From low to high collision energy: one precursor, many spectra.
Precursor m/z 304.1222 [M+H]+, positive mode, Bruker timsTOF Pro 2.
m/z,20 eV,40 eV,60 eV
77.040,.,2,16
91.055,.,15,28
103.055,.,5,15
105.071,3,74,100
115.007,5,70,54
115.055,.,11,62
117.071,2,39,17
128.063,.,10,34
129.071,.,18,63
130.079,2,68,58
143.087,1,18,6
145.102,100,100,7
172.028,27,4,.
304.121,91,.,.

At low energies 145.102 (C11H13+) dominates the spectrum; 105.071 (C8H9+) does so at high energies.
formula	C16H18ClN3O
smiles	Cc1cccc(C2CCCN2C(=O)Cn2cc(Cl)cn2)c1
name	2-(4-chloro-1H-pyrazol-1-yl)-1-[2-(3-methylphenyl)pyrrolidin-1-yl]ethan-1-one
